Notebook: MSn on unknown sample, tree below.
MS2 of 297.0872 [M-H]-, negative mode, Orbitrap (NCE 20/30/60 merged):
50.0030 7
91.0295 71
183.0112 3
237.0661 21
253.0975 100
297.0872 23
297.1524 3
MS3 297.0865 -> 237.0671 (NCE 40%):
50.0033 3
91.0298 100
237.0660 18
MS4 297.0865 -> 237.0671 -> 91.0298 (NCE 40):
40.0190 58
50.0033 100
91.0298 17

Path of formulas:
C16H13N2O4- -(C2H4O2)-> C14H9N2O2-
Formula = C16H14N2O4
Smiles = CC(C)c1ccc2oc3nc(N)c(C(=O)O)cc3c(=O)c2c1
Name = amlexanox
